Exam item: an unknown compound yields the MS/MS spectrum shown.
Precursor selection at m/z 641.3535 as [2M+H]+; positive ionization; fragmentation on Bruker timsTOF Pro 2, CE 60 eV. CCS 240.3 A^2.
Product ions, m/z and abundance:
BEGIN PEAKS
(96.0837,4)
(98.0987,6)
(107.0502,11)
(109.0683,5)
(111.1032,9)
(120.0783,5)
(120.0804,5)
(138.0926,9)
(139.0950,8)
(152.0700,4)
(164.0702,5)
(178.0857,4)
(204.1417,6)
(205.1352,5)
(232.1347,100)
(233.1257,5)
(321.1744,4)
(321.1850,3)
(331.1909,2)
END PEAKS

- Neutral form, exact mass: 320.1736
- Which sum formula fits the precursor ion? C34H49N4O8+
- Label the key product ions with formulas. 232.1347 C14H18NO2+; 138.0926 C8H12NO+; 107.0502 C7H7O+
- Calculated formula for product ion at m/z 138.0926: C8H12NO+
- Which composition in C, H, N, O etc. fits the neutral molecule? C17H24N2O4
- What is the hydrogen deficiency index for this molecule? 7
- Which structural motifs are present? carboxylic acid; amide; tertiary amine; benzene ring
- Proposed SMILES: CN(CC(=O)O)C1CCCN(C(=O)COc2ccccc2)CC1
